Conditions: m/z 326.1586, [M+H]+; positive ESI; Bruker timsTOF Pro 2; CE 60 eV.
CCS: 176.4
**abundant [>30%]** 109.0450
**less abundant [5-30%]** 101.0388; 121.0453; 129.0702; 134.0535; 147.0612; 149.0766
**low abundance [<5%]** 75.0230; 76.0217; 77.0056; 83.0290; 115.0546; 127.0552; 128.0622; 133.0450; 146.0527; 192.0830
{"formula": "C17H24FNO2S", "name": "1-(3-fluorophenyl)-N-[2-(2-methylpropane-2-sulfinyl)ethyl]cyclobutane-1-carboxamide", "smiles": "CC(C)(C)S(=O)CCNC(=O)C1(c2cccc(F)c2)CCC1"}
